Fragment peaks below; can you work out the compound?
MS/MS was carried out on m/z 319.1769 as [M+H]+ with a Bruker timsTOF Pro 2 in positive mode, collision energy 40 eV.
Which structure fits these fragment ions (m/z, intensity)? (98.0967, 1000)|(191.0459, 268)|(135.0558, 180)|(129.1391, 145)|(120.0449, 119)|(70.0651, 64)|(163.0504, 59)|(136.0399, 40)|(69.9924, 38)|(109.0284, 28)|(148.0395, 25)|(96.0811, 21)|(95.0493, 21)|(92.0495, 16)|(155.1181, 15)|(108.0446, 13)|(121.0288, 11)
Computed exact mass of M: 318.1692
Annotated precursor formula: C16H23N4O3+
Assigned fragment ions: 191.0459 C9H7N2O3+; 163.0504 C8H7N2O2+; 136.0399 C7H6NO2+; 135.0558 C7H7N2O+; 129.1391 C7H17N2+; 120.0449 C7H6NO+; 98.0967 C6H12N+; 70.0651 C4H8N+
Loss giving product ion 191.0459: C7H16N2
Which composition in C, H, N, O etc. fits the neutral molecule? C16H22N4O3
How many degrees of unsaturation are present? 8
Translate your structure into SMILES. Cc1occc1-c1cc(NC(=O)N(C)C2CCN(C)CC2)no1
